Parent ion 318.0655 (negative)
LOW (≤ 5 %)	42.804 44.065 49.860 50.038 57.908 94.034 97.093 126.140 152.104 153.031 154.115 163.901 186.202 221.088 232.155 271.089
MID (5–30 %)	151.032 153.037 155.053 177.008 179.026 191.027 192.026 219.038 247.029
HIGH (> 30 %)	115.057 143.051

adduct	[M-H]-
neutral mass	319.0724
candidate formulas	C15H14ClN3O3 (+1.3 ppm), C9H14F4N3O3P (+5.9 ppm), C8H19ClFN5OS2 (+7.6 ppm); 68 CHNOPSFCl formulas within 10 ppm
formula	C15H14ClN3O3
fragments	191.027 C11H8ClO-; 151.032 C9H8Cl-; 143.051 C10H7O-; 115.057 C9H7-
rdbe	10
groups	amide; benzene ring; furan; aryl chloride
smiles	CCc1nonc1NC(=O)c1oc2cc(C)c(Cl)cc2c1C
instrument	Bruker timsTOF Pro 2
collision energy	60 eV
ccs	176.6
